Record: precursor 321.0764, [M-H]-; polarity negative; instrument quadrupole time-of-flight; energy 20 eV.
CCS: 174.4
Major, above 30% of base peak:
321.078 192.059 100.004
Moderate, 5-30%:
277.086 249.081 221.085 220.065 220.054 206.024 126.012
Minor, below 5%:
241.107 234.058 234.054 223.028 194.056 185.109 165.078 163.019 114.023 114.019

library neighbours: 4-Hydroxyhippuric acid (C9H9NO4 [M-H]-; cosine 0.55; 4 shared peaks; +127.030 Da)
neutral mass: 322.0833
formula: C14H15ClN4O3
rdbe: 9
groups: carboxylic acid, amide, benzene ring, aryl chloride
smiles: CCCc1c(C(=O)NCC(=O)O)nnn1-c1cccc(Cl)c1
